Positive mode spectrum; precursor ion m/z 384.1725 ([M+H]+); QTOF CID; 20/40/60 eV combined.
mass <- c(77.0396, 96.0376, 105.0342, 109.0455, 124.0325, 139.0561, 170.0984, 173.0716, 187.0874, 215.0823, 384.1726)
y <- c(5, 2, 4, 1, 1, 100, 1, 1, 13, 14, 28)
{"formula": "C21H22FN3O3", "smiles": "COc1ccc(CN(C)C(=O)CCCc2nc3ccccc3c(=O)[nH]2)cc1F"}
